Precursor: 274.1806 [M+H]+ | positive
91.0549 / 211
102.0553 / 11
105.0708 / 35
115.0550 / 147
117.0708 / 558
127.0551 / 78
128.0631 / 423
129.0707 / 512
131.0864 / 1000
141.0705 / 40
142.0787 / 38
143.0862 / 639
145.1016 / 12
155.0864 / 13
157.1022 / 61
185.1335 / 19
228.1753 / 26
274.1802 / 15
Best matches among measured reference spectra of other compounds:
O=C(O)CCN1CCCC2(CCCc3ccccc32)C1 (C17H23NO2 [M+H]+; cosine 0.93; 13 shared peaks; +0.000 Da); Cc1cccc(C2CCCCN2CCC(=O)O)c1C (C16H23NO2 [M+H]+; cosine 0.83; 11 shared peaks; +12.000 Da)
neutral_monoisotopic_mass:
273.1729
Formula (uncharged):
C17H23NO2
Unsaturation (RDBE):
7
Which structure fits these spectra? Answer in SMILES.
CC(C(=O)O)N1CCCC2(CCCc3ccccc32)C1
Instrument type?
Bruker timsTOF Pro 2
Energy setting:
40 eV
CCS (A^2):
164.7
